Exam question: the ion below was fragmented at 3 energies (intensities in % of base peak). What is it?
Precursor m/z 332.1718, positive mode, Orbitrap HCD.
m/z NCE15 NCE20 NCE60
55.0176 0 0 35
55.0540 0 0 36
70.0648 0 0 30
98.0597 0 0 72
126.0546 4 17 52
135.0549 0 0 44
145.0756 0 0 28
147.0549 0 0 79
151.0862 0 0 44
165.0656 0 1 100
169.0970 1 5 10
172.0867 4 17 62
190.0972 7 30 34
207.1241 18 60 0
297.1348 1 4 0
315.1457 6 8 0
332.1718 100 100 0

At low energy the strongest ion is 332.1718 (C16H22N5O3+), but at high energy 165.0656 (C8H9N2O2+) outgrows it.
Which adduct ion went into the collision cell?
[M+H]+
Which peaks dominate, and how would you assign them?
207.1241 C10H15N4O+; 190.0972 C10H12N3O+; 172.0867 C10H10N3+; 169.0970 C8H13N2O2+; 165.0656 C8H9N2O2+; 151.0862 C8H11N2O+; 147.0549 C8H7N2O+; 145.0756 C9H9N2+
What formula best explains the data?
C16H21N5O3
Assigned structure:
NC(=O)c1cccnc1N1CCN(C(=O)C2CCNC(=O)C2)CC1
